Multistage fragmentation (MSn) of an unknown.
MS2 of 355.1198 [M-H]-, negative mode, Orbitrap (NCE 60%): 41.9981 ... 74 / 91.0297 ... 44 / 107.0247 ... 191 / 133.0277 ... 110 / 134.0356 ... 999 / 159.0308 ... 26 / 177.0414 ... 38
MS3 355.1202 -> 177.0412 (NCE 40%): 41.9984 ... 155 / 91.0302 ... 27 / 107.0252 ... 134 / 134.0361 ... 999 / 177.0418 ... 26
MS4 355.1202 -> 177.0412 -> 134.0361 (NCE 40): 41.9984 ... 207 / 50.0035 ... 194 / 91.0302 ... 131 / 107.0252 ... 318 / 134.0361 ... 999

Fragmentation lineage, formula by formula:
C21H15N4O2- -(C14H10)-> C7H5N4O2- -(CHNO)-> C6H4N3O-
FORMULA	C21H16N4O2
SMILES	O=C(c1ccc2[nH]c(=O)[nH]c2n1)N1Cc2ccccc2-c2ccccc2C1
